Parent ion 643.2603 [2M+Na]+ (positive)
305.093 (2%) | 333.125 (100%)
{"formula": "C15H22N2O3S", "instrument": "Bruker timsTOF Pro 2", "collision_energy": "60 eV", "ccs": "234.4"}
